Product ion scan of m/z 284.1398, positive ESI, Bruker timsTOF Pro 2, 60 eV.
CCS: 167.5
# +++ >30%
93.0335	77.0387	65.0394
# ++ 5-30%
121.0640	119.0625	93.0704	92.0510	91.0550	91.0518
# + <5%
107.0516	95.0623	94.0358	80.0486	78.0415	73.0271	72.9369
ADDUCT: [M+H-H2O]+
NEUTRAL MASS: 301.1426
PRECURSOR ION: C16H18N3O2+
FRAGMENTS: 93.0704 C7H9+, 93.0335 C6H5O+, 91.0550 C7H7+, 77.0387 C6H5+, 65.0394 C5H5+
FORMULA: C16H19N3O3
RDBE: 9
GROUPS: carboxylic acid, amide, pyrimidine
SMILES: O=C(NC1C2CCC(C2)C1C(=O)O)c1ccnc(C2CC2)n1
